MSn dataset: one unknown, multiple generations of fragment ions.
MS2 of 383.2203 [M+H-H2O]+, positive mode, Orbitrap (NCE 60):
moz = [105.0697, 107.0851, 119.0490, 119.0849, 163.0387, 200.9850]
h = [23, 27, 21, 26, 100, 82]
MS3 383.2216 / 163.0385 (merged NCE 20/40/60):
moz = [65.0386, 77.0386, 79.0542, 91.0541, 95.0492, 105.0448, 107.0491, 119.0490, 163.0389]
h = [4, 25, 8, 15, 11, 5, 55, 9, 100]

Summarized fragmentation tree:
C24H31O4+, minus C15H24O gives C9H7O3+
Question: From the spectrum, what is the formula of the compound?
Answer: C24H32O5
Question: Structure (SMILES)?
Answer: C1(COc2ccc3ccc(=O)oc3c2)C(C)(O)CCC2C(C)(C)C(O)CCC12C
Question: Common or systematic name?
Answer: 7-[(2,6-dihydroxy-2,5,5,8a-tetramethyl-3,4,4a,6,7,8-hexahydro-1H-naphthalen-1-yl)methoxy]chromen-2-one
